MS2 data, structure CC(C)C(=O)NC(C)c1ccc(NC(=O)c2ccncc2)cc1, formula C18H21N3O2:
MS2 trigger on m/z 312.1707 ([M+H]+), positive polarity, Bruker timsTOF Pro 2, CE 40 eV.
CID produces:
strong (>30%): 106.029 121.065
medium (5-30%): 78.034 93.070 103.054 225.102
weak (<5%): 77.039 91.055 105.044
CCS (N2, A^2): 172.3
